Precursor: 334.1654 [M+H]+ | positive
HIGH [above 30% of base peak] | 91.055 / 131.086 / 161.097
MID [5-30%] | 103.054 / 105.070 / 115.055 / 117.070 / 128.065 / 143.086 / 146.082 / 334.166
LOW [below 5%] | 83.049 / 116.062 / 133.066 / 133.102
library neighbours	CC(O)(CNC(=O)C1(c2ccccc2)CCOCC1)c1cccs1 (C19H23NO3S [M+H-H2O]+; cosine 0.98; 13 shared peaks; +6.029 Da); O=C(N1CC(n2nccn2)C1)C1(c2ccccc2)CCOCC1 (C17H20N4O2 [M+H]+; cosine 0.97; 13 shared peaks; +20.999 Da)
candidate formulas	C14H19F4N5 (+1.4 ppm), C18H23NO5 (+1.5 ppm), C19H19N5O (-2.5 ppm), C13H24ClF4N3 (-4.1 ppm); 37 CHNOPSFCl formulas within 10 ppm
formula	C18H23NO5
fragments	161.097 C11H13O+, 146.082 C6H12NO3+, 143.086 C11H11+, 131.086 C10H11+, 117.070 C9H9+, 105.070 C8H9+, 103.054 C8H7+, 91.055 C7H7+
smiles	O=C(O)CC1CN(C(=O)C2(c3ccccc3)CCOCC2)CCO1
instrument	Bruker timsTOF Pro 2
collision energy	stepped 20/40/60 eV
ccs	170.5
